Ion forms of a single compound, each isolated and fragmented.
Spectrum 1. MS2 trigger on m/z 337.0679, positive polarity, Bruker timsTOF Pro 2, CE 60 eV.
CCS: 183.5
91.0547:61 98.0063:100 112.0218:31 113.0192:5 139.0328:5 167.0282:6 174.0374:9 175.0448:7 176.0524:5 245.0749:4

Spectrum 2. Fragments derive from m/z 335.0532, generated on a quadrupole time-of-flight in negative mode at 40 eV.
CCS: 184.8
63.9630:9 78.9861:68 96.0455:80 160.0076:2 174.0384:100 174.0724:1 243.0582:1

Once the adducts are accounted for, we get 336.0606 from 337.0679 as [M+H]+; 336.0605 from 335.0532 as [M-H]-.
Formula	C15H16N2O3S2
Fragments	from the [M+H]+ precursor, 175.0448 C10H9NS+, 174.0374 C10H8NS+, 167.0282 C7H7N2OS+, 98.0063 C4H4NS+, 91.0547 C7H7+
Smiles	C1C(NC(=O)c2cnc(Cc3ccccc3)s2)CCS1(=O)=O
Name	2-benzyl-N-(1,1-dioxo-1lambda6-thiolan-3-yl)-1,3-thiazole-5-carboxamide
